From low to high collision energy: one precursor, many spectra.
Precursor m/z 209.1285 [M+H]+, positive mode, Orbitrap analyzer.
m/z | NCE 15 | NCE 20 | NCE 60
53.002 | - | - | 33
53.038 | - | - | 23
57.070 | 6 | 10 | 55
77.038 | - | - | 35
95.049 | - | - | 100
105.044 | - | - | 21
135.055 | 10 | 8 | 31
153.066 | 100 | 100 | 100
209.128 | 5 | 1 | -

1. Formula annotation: C11H16N2O2
2. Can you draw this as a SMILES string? CC(C)(C)n1nc(C(=O)O)cc1C1CC1
